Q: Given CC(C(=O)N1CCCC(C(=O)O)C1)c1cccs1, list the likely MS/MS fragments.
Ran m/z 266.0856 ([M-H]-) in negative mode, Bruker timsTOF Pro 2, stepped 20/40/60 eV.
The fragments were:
Peak m/z;Int.
266.0859;0.25
222.0959;0.07
128.0714;1.00
111.0269;0.07
96.0032;0.06
